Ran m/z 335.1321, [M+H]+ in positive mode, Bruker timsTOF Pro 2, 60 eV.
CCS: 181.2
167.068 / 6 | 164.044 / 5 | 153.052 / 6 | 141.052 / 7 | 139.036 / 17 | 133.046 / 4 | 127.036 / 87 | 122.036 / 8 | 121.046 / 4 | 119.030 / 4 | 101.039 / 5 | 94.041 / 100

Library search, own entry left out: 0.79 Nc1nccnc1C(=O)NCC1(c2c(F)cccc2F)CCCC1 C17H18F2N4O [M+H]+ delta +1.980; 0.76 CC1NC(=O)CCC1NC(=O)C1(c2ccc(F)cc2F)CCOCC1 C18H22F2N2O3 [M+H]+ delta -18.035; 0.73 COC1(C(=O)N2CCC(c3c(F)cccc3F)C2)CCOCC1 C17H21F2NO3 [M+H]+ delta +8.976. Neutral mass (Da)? 334.1241. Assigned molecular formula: C16H16F2N4O2. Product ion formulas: 141.052 C8H7F2+; 139.036 C8H5F2+; 127.036 C7H5F2+. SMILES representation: Nc1nccnc1C(=O)NC1(c2ccc(F)cc2F)CCOCC1. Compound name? 3-amino-N-[4-(2,4-difluorophenyl)oxan-4-yl]pyrazine-2-carboxamide.
